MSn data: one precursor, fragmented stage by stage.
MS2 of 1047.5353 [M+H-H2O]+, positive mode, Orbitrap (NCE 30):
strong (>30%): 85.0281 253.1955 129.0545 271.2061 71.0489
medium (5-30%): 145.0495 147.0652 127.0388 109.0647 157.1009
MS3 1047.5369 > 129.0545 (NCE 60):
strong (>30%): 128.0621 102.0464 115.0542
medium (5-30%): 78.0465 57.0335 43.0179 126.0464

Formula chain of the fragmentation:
C51H83O22+ -(C45H74O19)-> C6H9O3+
Formula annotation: C51H84O23
Report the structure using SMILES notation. CC(CCC1(O)OC2CC3C4CC=C5CC(OC6OC(CO)C(OC7OC(CO)C(O)C(O)C7O)C(O)C6OC6OC(C)C(O)C(O)C6O)CCC5(C)C4CCC3(C)C2C1C)COC1OC(CO)C(O)C(O)C1O
What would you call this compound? Protodeltonin
